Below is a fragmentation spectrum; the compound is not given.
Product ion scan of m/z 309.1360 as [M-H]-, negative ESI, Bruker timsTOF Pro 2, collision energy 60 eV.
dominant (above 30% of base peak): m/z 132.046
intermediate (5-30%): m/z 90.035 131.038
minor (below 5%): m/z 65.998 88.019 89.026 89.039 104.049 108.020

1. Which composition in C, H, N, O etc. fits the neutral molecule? C17H18N4O2
2. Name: N-[1-(1-cyclopropylethyl)-1H-pyrazol-5-yl]-5-methylfuro[3,2-b]pyridine-2-carboxamide
3. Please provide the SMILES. Cc1ccc2oc(C(=O)Nc3ccnn3C(C)C3CC3)cc2n1
